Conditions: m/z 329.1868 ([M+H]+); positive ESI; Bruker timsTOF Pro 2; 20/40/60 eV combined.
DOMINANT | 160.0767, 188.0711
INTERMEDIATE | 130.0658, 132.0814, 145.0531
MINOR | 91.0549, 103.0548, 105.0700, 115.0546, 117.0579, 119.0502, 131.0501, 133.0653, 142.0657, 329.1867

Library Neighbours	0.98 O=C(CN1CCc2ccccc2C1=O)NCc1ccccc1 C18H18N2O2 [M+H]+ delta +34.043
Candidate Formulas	C12H30ClN4O2P (+0.1 ppm), C19H24N2O3 (+2.5 ppm), C14H30FO5P (-6.0 ppm), C16H25F5O (-9.2 ppm), C9H28N8OS2 (-9.8 ppm); 39 CHNOPSFCl formulas within 10 ppm
Formula	C19H24N2O3
Fragments	188.0711 C11H10NO2+; 160.0767 C10H10NO+; 130.0658 C9H8N+
Smiles	O=C(CN1CCc2ccccc2C1=O)N1CCC2(CCCOC2)C1
